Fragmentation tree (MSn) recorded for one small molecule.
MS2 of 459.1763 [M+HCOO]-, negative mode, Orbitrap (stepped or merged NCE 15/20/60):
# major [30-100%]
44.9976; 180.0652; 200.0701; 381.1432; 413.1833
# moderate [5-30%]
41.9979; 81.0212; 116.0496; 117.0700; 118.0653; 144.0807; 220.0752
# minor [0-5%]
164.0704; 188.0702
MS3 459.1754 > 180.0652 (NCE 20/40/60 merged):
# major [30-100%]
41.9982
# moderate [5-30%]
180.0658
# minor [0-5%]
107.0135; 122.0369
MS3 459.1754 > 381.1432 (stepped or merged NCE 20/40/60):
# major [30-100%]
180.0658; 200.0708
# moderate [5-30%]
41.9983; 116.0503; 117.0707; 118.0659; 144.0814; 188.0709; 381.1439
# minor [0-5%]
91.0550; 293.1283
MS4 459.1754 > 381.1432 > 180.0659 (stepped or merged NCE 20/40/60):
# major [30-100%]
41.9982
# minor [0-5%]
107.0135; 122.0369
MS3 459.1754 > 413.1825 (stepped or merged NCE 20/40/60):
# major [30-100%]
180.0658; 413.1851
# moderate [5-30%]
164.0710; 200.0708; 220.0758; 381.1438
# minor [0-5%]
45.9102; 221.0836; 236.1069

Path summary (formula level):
C23H27N2O8- -(C14H17NO5)-> C9H10NO3-
C23H27N2O8- -(NO2)-> C23H27NO6-
Formula: C22H26N2O6
Smiles: COC(=O)C(Cc1ccccc1)NC(=O)CCNC(=O)c1ccc(OC)c(OC)c1
